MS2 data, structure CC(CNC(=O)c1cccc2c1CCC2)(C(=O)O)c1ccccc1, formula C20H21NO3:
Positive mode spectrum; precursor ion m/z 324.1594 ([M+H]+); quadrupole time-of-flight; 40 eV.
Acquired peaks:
mz           Int.         Annotation
--------------------------------------
168.0668     32
145.0653     1000         C10H9O+
117.0702     484          C9H9+
115.0547     159          C9H7+
91.0549      50           C7H7+
Collision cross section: 174.3
